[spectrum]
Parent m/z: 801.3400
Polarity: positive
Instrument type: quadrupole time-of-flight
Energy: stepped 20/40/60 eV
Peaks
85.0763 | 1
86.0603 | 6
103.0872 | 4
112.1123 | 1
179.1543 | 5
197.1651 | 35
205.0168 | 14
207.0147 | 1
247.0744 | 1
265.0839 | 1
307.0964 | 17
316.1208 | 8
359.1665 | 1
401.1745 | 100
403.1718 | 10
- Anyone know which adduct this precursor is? [2M+H]+
- What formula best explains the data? C21H25ClN4O2
- What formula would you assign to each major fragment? 316.1208 C17H19ClN3O+; 205.0168 C10H6ClN2O+; 197.1651 C11H21N2O+; 179.1543 C11H19N2+; 86.0603 C4H8NO+
- Structure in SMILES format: CC(=O)N1CCN(C(=O)c2c[nH]nc2-c2cccc(Cl)c2)CC12CCCCC2
